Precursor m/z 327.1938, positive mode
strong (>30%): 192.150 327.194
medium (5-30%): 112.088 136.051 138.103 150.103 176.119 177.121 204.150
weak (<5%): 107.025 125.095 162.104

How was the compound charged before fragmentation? [M+H]+
Formula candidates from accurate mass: C14H31FN2OS2 (+1.0 ppm), C17H22N6O (+3.1 ppm), C14H28F2N2O2S (+7.9 ppm); 32 CHNOPSFCl formulas within 10 ppm
Formula: C17H22N6O
Formula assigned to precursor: C17H23N6O+
Report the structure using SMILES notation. CC(C)c1n[nH]c(C2CN(C(=O)c3cccnn3)CC2C2CC2)n1
MS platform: Bruker timsTOF Pro 2
Which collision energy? 20/40/60 eV combined
CCS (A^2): 177.0
